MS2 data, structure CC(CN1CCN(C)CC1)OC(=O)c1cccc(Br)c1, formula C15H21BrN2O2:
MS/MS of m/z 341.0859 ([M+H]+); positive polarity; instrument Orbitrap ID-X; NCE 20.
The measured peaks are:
SMALL PEAKS, ≤ 5 %	70.065 [C4H8N+] / 98.096 [C6H12N+] / 182.944 [C7H4BrO+]
MID-SIZE PEAKS, 5–30 %	240.986 [C10H10BrO2+]
BIG PEAKS, > 30 %	341.086 [C15H22BrN2O2+] / 141.139 [C8H17N2+]
